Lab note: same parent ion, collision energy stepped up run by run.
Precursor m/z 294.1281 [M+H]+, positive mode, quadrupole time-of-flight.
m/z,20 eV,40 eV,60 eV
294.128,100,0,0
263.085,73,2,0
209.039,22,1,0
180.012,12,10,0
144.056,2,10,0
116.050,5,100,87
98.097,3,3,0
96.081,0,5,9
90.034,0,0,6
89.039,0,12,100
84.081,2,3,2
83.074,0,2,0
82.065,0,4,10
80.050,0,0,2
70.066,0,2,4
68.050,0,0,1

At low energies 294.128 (C14H20N3O2S+) dominates the spectrum; 89.039 (C7H5+) does so at high energies.
1. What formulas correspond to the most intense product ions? 263.085 C13H15N2O2S+; 209.039 C9H9N2O2S+; 180.012 C8H6NO2S+; 116.050 C8H6N+; 89.039 C7H5+
2. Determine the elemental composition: C14H19N3O2S
3. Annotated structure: C1CCN(S(=O)(=O)c2ccc(C#N)cc2C)C1CNC
